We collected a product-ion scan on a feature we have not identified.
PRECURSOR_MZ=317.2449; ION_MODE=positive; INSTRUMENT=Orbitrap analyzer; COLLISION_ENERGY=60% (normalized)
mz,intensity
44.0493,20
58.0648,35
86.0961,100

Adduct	[M+H]+
Formula	C17H28N6
Name	{[7-(AZEPAN-1-YL)-5-METHYL-[1,2,4]TRIAZOLO[1,5-A]PYRIMIDIN-2-YL]METHYL}(METHYL)PROPYLAMINE
Smiles	CCCN(C)Cc1nc2nc(C)cc(N3CCCCCC3)n2n1
